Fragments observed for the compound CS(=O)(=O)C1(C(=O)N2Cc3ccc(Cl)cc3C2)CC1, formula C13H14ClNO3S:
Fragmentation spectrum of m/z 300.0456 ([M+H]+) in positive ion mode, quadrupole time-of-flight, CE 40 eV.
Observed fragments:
220.0865 3
166.0423 3
165.0363 4
165.0122 3
154.0226 3
148.0105 5
147.0115 100
139.0313 7
129.0263 6
119.0234 6
117.0725 5
91.0541 23
78.9845 3
69.0342 5
62.9906 3
CCS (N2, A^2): 165.8
